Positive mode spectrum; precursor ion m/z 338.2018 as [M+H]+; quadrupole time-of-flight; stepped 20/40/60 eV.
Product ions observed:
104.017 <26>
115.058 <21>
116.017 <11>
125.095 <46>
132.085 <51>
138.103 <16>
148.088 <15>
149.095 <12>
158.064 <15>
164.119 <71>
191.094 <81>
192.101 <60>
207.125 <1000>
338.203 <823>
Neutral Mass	337.1936
Precursor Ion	C16H28N5OS+
Fragments	207.125 C10H15N4O+, 191.094 C9H11N4O+, 164.119 C9H14N3+
Formula	C16H27N5OS
Rdbe	6
Groups	urea; thioether
Smiles	CC(C)c1nc2n(n1)CC(NC(=O)N1CCSCCC1C)CC2
